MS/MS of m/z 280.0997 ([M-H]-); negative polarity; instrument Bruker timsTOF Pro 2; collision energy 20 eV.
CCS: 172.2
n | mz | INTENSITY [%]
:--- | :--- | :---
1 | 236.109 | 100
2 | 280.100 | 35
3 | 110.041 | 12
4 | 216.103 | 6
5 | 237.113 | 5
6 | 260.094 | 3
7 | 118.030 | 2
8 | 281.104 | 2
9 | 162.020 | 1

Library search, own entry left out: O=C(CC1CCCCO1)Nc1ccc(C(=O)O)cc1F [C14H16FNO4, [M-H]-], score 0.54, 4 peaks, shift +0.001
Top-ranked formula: C14H16FNO4
Which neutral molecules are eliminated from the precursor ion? CO2 (carbon dioxide) to 236.109
Annotation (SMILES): c1(NC(=O)C2OC(C)CC2C)cc(C(=O)O)ccc1F
Compound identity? 3-(3,5-dimethyloxolane-2-amido)-4-fluorobenzoic acid
